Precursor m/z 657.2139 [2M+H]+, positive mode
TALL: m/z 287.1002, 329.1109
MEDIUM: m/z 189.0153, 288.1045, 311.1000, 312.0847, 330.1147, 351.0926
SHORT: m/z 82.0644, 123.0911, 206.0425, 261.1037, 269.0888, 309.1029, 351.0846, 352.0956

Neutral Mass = 328.1035
Formula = C15H15F3N2O3
Precursor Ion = C30H31F6N4O6+
Fragments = 329.1109 C15H16F3N2O3+; 312.0847 C15H13F3NO3+; 311.1000 C15H14F3N2O2+; 287.1002 C13H14F3N2O2+; 261.1037 C14H14FN2O2+; 189.0153 C8H4F3O2+; 82.0644 C5H8N+
Smiles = O=C1CC2CCC(CN1)N2C(=O)c1cc(OC(F)F)ccc1F
Instrument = Bruker timsTOF Pro 2
Collision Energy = 20/40/60 eV combined
Ccs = 241.3
